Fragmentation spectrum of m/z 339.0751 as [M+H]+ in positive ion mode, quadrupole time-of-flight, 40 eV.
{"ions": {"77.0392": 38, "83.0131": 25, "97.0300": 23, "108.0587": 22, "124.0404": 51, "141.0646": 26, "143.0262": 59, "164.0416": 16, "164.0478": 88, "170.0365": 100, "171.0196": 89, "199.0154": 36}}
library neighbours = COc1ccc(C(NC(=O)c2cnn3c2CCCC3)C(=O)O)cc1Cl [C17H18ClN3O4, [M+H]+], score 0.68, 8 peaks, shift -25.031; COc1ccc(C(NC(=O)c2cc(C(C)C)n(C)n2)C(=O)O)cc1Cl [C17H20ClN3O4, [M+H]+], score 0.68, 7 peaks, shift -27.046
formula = C15H15ClN2O5
fragments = 170.0365 C8H9ClNO+, 143.0262 C7H8ClO+, 124.0404 C6H6NO2+
diagnostic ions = 77.0392 = phenyl
smiles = COc1ccc(C(NC(=O)c2c(C)noc2C)C(=O)O)cc1Cl
